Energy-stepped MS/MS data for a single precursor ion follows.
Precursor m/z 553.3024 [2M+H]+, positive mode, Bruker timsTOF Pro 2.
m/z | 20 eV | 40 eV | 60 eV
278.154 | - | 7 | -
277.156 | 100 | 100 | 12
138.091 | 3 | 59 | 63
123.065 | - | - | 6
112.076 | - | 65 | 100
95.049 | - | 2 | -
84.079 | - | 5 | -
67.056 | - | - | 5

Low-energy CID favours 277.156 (C15H21N2O3+), whereas high-energy CID favours 112.076 (C6H10NO+).
Annotate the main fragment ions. 277.156 C15H21N2O3+, 138.091 C8H12NO+, 112.076 C6H10NO+
Which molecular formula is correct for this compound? C15H20N2O3
Elucidated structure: Cc1ccc(NC(=O)C2CCCCC(=O)N2)c(C)c1O
